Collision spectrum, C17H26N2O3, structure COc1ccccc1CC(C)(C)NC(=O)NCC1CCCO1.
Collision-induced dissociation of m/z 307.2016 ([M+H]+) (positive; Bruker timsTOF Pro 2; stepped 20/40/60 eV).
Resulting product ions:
peak_mz:67.055 h:0.06 id:C5H7+;
peak_mz:84.081 h:0.06 id:C5H10N+;
peak_mz:85.065 h:0.33 id:C5H9O+;
peak_mz:91.055 h:0.30 id:C7H7+;
peak_mz:93.071 h:0.04 id:C7H9+;
peak_mz:102.092 h:1.00 id:C5H12NO+;
peak_mz:121.066 h:0.35 id:C8H9O+;
peak_mz:135.081 h:0.03;
peak_mz:145.098 h:0.18 id:C6H13N2O2+;
peak_mz:163.112 h:0.19 id:C11H15O+
Collision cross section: 174.1
